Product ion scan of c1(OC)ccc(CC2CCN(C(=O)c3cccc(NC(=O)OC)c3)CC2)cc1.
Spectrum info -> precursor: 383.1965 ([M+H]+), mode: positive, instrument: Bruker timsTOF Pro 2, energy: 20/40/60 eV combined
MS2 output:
| m/z | relative abundance (%) |
| :--- | :--- |
| 90.0344 | 8 |
| 118.0293 | 10 |
| 121.0652 | 20 |
| 135.0319 | 22 |
| 146.0240 | 58 |
| 150.0554 | 9 |
| 178.0505 | 54 |
| 383.1979 | 100 |
CCS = 200.7
